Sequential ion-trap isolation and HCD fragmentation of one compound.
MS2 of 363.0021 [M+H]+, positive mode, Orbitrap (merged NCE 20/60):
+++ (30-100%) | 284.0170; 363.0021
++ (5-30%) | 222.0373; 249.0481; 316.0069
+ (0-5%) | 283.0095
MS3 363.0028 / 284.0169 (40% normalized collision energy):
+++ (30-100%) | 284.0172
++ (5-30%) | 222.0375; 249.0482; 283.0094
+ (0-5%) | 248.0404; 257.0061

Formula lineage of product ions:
C16H12ClN2O2S2+, minus CH3O2S gives C15H9ClN2S+
formula	C16H11ClN2O2S2
smiles	CS(=O)(=O)c1ccc2c(c1)sc1nc(-c3ccc(Cl)cc3)cn12
